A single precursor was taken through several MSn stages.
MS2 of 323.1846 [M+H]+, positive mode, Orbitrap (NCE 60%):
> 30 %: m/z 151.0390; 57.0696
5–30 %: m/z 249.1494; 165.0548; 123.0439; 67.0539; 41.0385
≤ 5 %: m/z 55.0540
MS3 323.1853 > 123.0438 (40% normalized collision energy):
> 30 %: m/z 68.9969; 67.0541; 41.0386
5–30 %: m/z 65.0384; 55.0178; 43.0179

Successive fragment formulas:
C18H27O5+ -(C11H20O3)-> C7H7O2+
Which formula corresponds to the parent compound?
C18H26O5
Likely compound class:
Carbonyl compounds
Assigned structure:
CCCCCCCC(=O)c1c(O)cc(O)cc1CC(=O)OCC
Exam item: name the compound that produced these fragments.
Cytosporone b
